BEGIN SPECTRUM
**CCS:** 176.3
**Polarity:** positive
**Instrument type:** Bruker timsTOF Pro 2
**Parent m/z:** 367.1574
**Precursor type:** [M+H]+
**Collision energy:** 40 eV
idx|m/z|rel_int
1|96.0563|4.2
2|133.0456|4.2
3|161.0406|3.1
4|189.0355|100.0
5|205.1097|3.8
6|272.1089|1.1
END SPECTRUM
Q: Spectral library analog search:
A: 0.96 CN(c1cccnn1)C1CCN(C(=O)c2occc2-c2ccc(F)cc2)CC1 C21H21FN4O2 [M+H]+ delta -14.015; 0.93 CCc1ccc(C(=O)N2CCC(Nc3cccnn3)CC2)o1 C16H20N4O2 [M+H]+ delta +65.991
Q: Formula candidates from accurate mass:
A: C13H24F5N2O2P (+1.6 ppm), C20H19FN4O2 (+2.5 ppm), C14H24ClFN4O4 (+8.5 ppm), C10H23ClN10OS (+9.7 ppm); 89 CHNOPSFCl formulas within 10 ppm
Q: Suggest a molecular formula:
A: C20H19FN4O2
Q: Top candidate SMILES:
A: O=C(c1occc1-c1ccc(F)cc1)N1CCC(Nc2cccnn2)CC1
Q: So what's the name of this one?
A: N-{1-[3-(4-fluorophenyl)furan-2-carbonyl]piperidin-4-yl}pyridazin-3-amine
